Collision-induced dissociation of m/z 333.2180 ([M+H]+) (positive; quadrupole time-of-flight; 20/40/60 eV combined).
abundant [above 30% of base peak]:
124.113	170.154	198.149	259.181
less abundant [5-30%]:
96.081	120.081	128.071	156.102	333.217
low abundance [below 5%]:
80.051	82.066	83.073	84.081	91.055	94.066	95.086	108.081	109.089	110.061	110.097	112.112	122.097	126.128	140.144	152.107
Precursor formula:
C19H29N2O3+
Can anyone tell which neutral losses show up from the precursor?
C3H6O2 (C3H6O2 (methyl acetate or propionic acid)) to 259.181
Best-fit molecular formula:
C19H28N2O3
Structural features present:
ester, amide, tertiary amine, benzene ring, pyrrolidine
Please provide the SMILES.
C(=O)(OCC)C1(CCC)CCCN1CC(=O)Nc1ccccc1C
